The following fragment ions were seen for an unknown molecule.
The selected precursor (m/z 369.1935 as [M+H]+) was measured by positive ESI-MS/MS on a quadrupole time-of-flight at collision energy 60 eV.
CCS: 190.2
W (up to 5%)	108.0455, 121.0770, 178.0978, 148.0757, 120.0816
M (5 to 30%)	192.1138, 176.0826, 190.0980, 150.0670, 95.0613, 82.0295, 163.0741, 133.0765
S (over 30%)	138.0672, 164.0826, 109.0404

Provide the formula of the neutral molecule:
C20H24N4O3
Putative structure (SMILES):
COc1ccnc(N2CCC(C(=O)N3CCOc4cc(C)ccc43)CC2)n1
